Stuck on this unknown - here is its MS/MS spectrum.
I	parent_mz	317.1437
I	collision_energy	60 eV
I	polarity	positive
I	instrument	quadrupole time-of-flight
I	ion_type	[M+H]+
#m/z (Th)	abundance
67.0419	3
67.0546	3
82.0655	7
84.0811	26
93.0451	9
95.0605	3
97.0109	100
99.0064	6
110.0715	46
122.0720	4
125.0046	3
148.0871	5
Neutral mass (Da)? 316.1358
Which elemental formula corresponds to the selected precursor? C16H21N4OS+
Base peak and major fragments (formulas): 110.0715 C5H8N3+; 97.0109 C5H5S+; 93.0451 C5H5N2+; 84.0811 C5H10N+; 82.0655 C5H8N+
Assignment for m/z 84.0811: C5H10N+
Anyone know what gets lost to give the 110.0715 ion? C11H13NOS
Substructure-indicative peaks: 84.0811 = tetrahydropyridinium (piperidine type)
Which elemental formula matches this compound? C16H20N4OS
Unsaturation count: 9
Detected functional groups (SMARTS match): amide, aniline nitrogen, piperidine, thiophene
Output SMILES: Cc1ccc(NC2CCN(C(=O)Cc3cccs3)CC2)nn1
